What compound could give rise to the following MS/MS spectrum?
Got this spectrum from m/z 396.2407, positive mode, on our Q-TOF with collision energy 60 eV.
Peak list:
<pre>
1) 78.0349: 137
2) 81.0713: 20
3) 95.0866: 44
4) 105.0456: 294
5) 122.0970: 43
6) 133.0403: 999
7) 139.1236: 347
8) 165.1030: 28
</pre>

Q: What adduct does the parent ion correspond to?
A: [M+H]+
Q: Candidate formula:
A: C22H29N5O2
Q: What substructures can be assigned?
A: amide, nitrile, piperidine
Q: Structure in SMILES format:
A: Cn1cc(C#N)cc1C(=O)N1CCCC(Cc2nc(C3CCCCCC3)no2)C1
